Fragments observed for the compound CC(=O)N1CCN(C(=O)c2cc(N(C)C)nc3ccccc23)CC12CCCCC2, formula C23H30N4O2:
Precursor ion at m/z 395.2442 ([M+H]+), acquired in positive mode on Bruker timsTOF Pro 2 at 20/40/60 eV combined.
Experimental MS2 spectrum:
m/e: 95.0861 130.0658 144.0815 156.0688 170.0843 171.0922 173.1063 199.0873 242.1291 301.1658 310.1915 395.2452
Abundance: 0.04 0.13 0.17 0.04 0.04 0.41 0.04 0.39 0.03 0.14 0.03 1.00
ion: [C7H11+] [C9H8N+] - [C10H8N2+] [C11H10N2+] [C11H11N2+] [C11H13N2+] [C12H11N2O+] [C14H16N3O+] [C16H21N4O2+] [C19H24N3O+] [C23H31N4O2+]
CCS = 197.0
